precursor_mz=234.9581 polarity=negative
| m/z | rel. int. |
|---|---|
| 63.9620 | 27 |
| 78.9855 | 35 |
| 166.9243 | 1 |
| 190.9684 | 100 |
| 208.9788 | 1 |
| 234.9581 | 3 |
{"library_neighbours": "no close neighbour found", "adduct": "[M-H]-", "formula": "C6H5ClN2O4S", "fragments": "190.9684 C5H4ClN2O2S-, 78.9855 CH3O2S-, 63.9620 O2S-", "class": "Diazines / Pyrimidines and pyrimidine derivatives", "smiles": "CS(=O)(=O)c1ncc(Cl)c(C(=O)O)n1", "instrument": "Orbitrap ID-X", "collision_energy": "stepped or merged NCE 15/20/60"}
